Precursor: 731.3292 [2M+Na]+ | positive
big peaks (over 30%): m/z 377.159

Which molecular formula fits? C19H22N4O3. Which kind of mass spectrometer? Bruker timsTOF Pro 2. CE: 40 eV. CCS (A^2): 261.8.
